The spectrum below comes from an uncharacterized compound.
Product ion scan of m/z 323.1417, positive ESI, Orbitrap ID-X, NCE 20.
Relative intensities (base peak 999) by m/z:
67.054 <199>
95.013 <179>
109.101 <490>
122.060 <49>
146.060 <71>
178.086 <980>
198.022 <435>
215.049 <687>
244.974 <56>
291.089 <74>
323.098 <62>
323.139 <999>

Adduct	[M+H]+
Formula	C16H22N2O3S
Smiles	CC(=O)Nc1ccc(S(=O)(=O)NCC2CC3CCC2C3)cc1
